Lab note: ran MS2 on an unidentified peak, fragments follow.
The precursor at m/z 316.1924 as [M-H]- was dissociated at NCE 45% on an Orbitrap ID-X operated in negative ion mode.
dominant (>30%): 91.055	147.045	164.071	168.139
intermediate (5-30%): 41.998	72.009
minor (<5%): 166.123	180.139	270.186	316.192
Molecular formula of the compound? C19H27NO3
2D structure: CC(C)C1CCC(C(=O)NC(Cc2ccccc2)C(=O)O)CC1
Compound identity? nateglinide
